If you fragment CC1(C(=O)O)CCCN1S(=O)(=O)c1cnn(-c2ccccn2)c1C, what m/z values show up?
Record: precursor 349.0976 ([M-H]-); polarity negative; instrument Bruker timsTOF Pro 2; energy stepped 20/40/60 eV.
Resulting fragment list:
m/z 222.034 | abundance 1000 / m/z 158.073 | abundance 969 / m/z 117.046 | abundance 448 / m/z 349.099 | abundance 291 / m/z 237.044 | abundance 41
